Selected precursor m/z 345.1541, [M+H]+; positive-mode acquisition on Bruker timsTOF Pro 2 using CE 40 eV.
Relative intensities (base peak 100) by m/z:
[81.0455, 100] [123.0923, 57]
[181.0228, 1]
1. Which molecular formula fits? C15H19F3N4O2
2. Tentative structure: CC(C)n1ccc(Cn2c(=O)c(C(F)(F)F)cn(C(C)C)c2=O)n1
